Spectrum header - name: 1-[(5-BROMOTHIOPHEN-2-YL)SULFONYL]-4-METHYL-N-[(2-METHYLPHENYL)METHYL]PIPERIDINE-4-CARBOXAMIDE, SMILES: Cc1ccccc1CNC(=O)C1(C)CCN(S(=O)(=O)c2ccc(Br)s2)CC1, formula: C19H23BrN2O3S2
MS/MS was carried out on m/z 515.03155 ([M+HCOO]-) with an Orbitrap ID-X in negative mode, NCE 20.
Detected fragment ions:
469.02544 (100, C19H22BrN2O3S2-), 44.99761 (48), 224.86737 (47, C4H2BrO2S2-), 389.09926 (20, C19H21N2O3S2-), 160.90605 (4, C4H2BrS-)
